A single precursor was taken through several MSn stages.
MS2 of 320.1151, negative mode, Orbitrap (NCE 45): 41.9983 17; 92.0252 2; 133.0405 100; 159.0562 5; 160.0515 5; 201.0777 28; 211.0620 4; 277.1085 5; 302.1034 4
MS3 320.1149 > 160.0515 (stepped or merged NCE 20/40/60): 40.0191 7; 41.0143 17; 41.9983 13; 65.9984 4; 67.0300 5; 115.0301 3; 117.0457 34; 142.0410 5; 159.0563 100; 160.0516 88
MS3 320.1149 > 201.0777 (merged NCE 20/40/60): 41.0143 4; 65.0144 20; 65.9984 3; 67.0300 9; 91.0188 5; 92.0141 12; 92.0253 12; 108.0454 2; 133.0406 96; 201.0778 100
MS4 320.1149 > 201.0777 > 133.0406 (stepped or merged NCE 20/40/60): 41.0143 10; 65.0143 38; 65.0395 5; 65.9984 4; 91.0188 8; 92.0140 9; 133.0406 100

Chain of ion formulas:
C17H14N5O2- -(C7H5NO)-> C10H9N4O- -(C3H4N2)-> C7H5N2O-
Ionized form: [M-H]-. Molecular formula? C17H15N5O2. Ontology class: Benzene and substituted derivatives / Benzoic acids and derivatives. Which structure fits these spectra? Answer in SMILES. n1c(Nc2ccccc2C(N)=O)ccnc1Nc1cccc(O)c1.
